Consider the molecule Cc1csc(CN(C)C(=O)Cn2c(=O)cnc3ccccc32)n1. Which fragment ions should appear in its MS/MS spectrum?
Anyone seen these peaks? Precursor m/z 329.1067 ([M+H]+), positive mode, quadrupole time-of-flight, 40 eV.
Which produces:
(100.022, 8) C4H6NS+; (104.050, 2); (112.022, 6) C5H6NS+; (131.061, 100) C8H7N2+; (143.064, 2) C6H11N2S+; (159.056, 35) C9H7N2O+; (187.051, 11) C10H7N2O2+
CCS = 170.8
